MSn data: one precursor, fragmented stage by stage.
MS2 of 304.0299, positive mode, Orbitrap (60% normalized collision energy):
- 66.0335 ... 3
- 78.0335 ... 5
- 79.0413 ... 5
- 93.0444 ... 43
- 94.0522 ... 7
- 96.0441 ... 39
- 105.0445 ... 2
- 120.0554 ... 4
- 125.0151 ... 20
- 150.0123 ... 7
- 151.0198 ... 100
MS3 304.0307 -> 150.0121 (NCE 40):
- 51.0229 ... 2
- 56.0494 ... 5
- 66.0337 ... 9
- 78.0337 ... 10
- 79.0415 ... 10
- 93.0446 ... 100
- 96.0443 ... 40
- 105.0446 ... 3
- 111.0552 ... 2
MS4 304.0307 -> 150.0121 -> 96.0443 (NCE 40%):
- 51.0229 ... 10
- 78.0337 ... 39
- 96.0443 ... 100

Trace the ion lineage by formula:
C14H11ClN3OS+ -(C8H7ClO)-> C6H4N3S+
- In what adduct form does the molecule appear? [M+H]+
- Proposed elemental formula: C14H10ClN3OS
- SMILES: O=C(CSc1nnc2ccccn12)c1ccc(Cl)cc1
